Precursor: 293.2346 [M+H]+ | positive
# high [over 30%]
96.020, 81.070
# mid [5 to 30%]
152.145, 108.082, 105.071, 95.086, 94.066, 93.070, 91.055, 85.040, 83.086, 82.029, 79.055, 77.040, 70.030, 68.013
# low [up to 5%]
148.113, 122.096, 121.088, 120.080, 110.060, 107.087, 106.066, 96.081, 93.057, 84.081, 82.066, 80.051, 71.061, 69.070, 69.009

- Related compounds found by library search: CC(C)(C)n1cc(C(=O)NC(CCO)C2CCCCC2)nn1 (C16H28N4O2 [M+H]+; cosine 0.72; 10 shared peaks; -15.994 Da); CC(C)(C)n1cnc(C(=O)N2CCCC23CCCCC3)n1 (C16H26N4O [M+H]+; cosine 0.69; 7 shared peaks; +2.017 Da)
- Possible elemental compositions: C13H29FN4O2 (-0.4 ppm), C14H33N2O2P (-2.2 ppm), C15H33ClN2O (-2.8 ppm), C16H28N4O (+3.5 ppm); 7 CHNOPSFCl formulas within 10 ppm
- What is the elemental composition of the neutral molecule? C16H28N4O
- Determine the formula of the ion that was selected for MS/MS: C16H29N4O+
- Major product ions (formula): 96.020 C3H2N3O+; 81.070 C6H9+; 79.055 C6H7+
- Structure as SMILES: CC1(CNC(=O)c2cn(C(C)(C)C)nn2)CCCCCC1
- Which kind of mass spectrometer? Bruker timsTOF Pro 2
- CE: 60 eV
- Collision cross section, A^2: 181.7
